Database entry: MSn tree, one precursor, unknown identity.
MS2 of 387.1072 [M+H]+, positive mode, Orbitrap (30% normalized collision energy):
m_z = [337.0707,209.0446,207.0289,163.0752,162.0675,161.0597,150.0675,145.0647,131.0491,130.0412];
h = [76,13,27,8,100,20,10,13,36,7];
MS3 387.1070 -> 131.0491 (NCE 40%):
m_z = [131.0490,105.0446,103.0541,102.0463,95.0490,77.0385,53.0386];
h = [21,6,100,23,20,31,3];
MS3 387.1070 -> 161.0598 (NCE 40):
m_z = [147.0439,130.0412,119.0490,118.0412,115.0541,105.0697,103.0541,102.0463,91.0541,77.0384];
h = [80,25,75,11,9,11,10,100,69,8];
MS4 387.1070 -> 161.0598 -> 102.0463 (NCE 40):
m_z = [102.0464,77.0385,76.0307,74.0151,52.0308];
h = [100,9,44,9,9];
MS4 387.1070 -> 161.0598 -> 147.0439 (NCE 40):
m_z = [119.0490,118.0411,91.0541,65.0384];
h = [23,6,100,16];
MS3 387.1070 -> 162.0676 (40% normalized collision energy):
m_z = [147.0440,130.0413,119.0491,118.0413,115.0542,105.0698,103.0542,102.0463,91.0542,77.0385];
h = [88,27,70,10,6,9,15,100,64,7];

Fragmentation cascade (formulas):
C20H19O8+ -(C11H12O7)-> C9H7O+
C20H19O8+ -(C10H10O6)-> C10H9O2+ -(C2H3O2)-> C8H6+
C20H19O8+ -(C10H10O6)-> C10H9O2+ -(CH2)-> C9H7O2+
C20H19O8+ -(C10H9O6)-> C10H10O2+
{"formula": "C20H18O8", "name": "Cleomiscosin A", "smiles": "COc1cc(C2Oc3c(OC)cc4ccc(=O)oc4c3OC2CO)ccc1O"}
